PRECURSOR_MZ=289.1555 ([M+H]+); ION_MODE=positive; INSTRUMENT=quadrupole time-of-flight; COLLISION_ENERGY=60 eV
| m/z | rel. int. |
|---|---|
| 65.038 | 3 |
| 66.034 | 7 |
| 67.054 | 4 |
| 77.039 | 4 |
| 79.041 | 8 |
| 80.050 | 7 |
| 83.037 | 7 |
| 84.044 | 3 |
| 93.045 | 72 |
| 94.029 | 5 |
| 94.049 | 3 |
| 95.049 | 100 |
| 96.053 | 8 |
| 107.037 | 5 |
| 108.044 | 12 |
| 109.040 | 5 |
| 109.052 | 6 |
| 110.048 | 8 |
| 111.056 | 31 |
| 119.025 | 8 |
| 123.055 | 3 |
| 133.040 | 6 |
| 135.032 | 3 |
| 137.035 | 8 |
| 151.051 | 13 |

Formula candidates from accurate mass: C9H20N8OS (+0.5 ppm), C7H22FN6O3P (+2.5 ppm), C16H20N2O3 (+2.9 ppm), C15H25ClO3 (-3.5 ppm), C13H24N2O3S (-8.8 ppm); 21 CHNOPSFCl formulas within 10 ppm. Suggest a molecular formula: C16H20N2O3. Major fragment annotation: 151.051 C7H7N2O2+; 111.056 C5H7N2O+; 108.044 C6H6NO+; 95.049 C6H7O+; 93.045 C5H5N2+. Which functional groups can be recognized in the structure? amide; pyridine; furan. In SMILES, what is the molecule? CCCn1cc(NC(=O)CCc2ccc(C)o2)ccc1=O.
